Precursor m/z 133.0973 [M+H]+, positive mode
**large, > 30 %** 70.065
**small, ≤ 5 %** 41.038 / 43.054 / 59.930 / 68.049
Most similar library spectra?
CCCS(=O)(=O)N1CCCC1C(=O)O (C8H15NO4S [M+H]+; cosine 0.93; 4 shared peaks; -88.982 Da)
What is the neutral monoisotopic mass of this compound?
132.0899
Candidate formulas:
C5H12N2O2 (+1.1 ppm)
Which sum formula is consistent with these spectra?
C5H12N2O2
Degrees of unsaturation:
1
Assign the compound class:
Organic acids and derivatives > Carboxylic acids and derivatives > Amino acids, peptides, and analogues
Natural-product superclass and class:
Amino acids and Peptides > Small peptides
functional_groups:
carboxylic acid; primary amine
Structure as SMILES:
NCCCC(N)C(=O)O
Proposed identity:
L-ornithine
Occurs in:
Caenorhabditis elegans, Homo sapiens, Saccharomyces cerevisiae, Pinus ponderosa and 5 more
Instrument:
Orbitrap ID-X
Collision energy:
NCE 60
